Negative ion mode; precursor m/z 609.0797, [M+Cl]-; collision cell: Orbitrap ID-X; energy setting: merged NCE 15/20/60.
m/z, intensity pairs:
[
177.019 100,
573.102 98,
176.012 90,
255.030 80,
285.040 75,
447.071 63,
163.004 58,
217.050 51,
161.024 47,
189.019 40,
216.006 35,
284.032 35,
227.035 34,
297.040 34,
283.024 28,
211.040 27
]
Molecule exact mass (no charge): 574.1111
Composition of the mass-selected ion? C30H22ClO12-
Formula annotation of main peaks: 573.102 C30H21O12-; 285.040 C15H9O6-; 255.030 C14H7O5-; 177.019 C9H5O4-; 176.012 C9H4O4-
Fragment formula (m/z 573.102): C30H21O12-
Which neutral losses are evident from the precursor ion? ClH (hydrogen chloride) to 573.102
Elemental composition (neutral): C30H22O12
Ring/double-bond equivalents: 20
Is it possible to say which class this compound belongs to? 2-arylbenzofuran flavonoids
Please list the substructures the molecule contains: lactone, phenol, alcohol, benzene ring
Structural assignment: O=C1Oc2cc(O)c3c(c2C12c1c(O)cc(O)cc1OC2c1ccc(O)c(O)c1)OC(c1ccc(O)c(O)c1)C(O)C3
